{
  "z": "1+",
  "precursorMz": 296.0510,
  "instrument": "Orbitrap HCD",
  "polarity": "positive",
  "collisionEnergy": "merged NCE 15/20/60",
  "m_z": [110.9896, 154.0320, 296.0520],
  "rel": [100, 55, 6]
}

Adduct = [M+H]+
Formula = C14H14ClNO2S
Precursor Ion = C14H15ClNO2S+
Fragments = 154.0320 C7H8NOS+, 110.9896 C5H3OS+
Rdbe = 8
Smiles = c1cc(Cl)cc(C)c1OCCNC(=O)c1cccs1
